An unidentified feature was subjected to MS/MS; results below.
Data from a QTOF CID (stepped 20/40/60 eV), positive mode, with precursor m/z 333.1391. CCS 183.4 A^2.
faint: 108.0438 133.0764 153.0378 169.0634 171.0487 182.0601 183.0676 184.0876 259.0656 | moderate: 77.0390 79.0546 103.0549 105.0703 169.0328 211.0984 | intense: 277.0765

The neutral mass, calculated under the [M+H]+ assumption, is 333.1391 - 1.0073 = 332.1318 Da.
Q: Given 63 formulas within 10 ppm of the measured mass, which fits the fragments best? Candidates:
C11H15F3N8O -0.8 ppm, 100%
C14H25N2O3PS -1.6 ppm, 99%
C15H25ClN2O2S -2.1 ppm, 98%
C14H14F2N8 +2.6 ppm, 100%
C16H20N4O2S +3.4 ppm, 100%
C14H14F2N8 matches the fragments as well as C16H20N4O2S; still, the formula is C16H20N4O2S (+3.4 ppm, RDBE 9).
Assign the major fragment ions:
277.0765 C12H13N4O2S+, loss of butene (C4H8)
259.0656 C12H11N4OS+, loss of C4H10O
171.0487 C8H11O2S+, loss of C8H10N4
169.0328 C8H9O2S+, loss of C8H12N4
153.0378 C8H9OS+, loss of C8H12N4O
105.0703 C8H9+, loss of C8H12N4O2S
103.0549 C8H7+, loss of C8H14N4O2S
79.0546 C6H7+, loss of C10H14N4O2S
77.0390 C6H5+, loss of C10H16N4O2S; phenyl
Explained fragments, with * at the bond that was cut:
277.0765 *n1cc(C#N)c(NS(=O)(=O)c2ccc(CC)cc2)n1
171.0487 *S(=O)(=O)c1ccc(CC)cc1
169.0328 *S(=O)(=O)c1ccc(CC)cc1
105.0703 *c1ccc(CC)cc1
Spectrum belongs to N-(1-tert-butyl-4-cyano-1H-pyrazol-3-yl)-4-ethylbenzene-1-sulfonamide (C16H20N4O2S); structure given as C(C)c1ccc(S(=O)(=O)Nc2nn(C(C)(C)C)cc2C#N)cc1.
